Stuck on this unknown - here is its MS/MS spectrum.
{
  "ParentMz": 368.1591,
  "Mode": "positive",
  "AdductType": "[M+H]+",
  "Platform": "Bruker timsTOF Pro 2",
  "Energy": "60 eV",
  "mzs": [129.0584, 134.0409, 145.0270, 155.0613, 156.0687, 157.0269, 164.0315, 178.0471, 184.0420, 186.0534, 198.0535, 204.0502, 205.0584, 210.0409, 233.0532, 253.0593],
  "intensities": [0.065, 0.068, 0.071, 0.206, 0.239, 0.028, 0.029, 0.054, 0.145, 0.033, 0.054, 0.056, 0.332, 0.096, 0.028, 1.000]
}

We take [M+H]+, so the intact neutral weighs 368.1591 - 1.0073 = 367.1518 Da.
75 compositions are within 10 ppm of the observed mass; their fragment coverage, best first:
C19H24F2NO2P +1.5 ppm, 100%
C18H20F3N3O2 +2.9 ppm, 100%
C13H18FN9O3 +0.4 ppm, 96%
C14H22N7O3P -1.0 ppm, 96%
C15H22ClN7O2 -1.4 ppm, 96%
Tied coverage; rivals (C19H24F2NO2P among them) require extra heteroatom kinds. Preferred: C18H20F3N3O2, +2.9 ppm, RDBE 9.
Product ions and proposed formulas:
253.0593 C12H8F3N2O+, loss of C6H13NO
210.0409 C10H5F3N2+, loss of C8H16NO2
156.0687 C10H8N2+, loss of C8H13F3NO2
145.0270 C7H4F3+, loss of C11H17N3O2
Structural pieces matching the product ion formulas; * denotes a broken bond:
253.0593 *C(=O)c1cc(C)n(-c2cccc(C(F)(F)F)c2)n1
210.0409 *c1cc(*)n(-c2cccc(C(F)(F)F)c2)n1
156.0687 *c1cccc(-n2nc(*)cc2C)c1
145.0270 *c1cccc(C(F)(F)F)c1
Identified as N,5-dimethyl-N-{[(2R)-oxolan-2-yl]methyl}-1-[3-(trifluoromethyl)phenyl]-1H-pyrazole-3-carboxamide (C18H20F3N3O2); SMILES: Cc1cc(C(=O)N(C)CC2CCCO2)nn1-c1cccc(C(F)(F)F)c1
Closely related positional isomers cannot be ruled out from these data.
